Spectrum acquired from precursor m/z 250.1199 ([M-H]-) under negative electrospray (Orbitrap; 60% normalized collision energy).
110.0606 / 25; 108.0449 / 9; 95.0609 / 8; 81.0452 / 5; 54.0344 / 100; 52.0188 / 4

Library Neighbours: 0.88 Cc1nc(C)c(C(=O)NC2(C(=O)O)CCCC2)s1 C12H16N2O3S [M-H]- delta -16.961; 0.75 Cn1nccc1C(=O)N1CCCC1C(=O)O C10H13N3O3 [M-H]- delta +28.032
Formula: C12H17N3O3
Fragments: 110.0606 C6H8NO-, 108.0449 C6H6NO-, 54.0344 C3H4N-
Smiles: Cc1cc(C(=O)N2CCCCC2C(=O)O)n(C)n1
